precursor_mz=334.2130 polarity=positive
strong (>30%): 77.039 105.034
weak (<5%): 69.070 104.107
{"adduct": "[M+H]+", "candidate_formulas": "C18H27N3O3 (+1.4 ppm), C16H29F2N3S (+2.1 ppm), C17H32ClNO3 (-4.0 ppm), C18H27F4N (-6.7 ppm), C16H26F3N3O (+8.8 ppm); 17 CHNOPSFCl formulas within 10 ppm", "formula": "C18H27N3O3", "diagnostic_ions": "105.034 = benzoyl, 77.039 = phenyl", "rdbe": "7", "smiles": "CC(C)C(CO)NC(=O)NC1CCN(C(=O)c2ccccc2)CC1", "instrument": "Bruker timsTOF Pro 2", "collision_energy": "60 eV", "ccs": "180.7"}
